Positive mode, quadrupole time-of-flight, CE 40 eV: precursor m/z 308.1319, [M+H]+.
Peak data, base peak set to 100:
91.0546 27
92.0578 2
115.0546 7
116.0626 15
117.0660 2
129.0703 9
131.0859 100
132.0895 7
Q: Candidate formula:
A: C16H21NO3S
Q: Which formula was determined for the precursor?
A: C16H22NO3S+
Q: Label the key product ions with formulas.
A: 131.0859 C10H11+; 116.0626 C9H8+; 91.0546 C7H7+
Q: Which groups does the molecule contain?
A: amide, sulfone, benzene ring
Q: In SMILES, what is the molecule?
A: Cc1cccc(C2(C(=O)NC3CCS(=O)(=O)C3C)CC2)c1
